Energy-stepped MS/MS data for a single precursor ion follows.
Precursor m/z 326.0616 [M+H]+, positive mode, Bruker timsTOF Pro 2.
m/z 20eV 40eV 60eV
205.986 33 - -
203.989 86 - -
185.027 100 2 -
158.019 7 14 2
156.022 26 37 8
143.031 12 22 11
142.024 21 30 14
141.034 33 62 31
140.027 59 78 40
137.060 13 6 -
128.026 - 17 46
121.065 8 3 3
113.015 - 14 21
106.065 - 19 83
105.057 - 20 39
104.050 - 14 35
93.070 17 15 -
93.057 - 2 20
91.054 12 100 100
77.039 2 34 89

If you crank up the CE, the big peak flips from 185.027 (C8H9O3S+) to 91.054 (C7H7+).
Formula	C15H16ClNO3S
Name	N-(3-chloro-2-methylphenyl)-2-methoxy-5-methylbenzene-1-sulfonamide
Smiles	c1(C)ccc(OC)c(S(=O)(=O)Nc2cccc(Cl)c2C)c1
